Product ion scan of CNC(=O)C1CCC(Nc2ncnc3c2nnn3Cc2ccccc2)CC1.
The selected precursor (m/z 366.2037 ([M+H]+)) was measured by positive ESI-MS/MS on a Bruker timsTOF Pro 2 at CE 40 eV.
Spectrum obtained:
strong (>30%): 91.055 227.104 335.162
medium (5-30%): 83.087 140.108 155.061 199.099 307.165
weak (<5%): 81.071 106.066 253.108
Collision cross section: 193.0
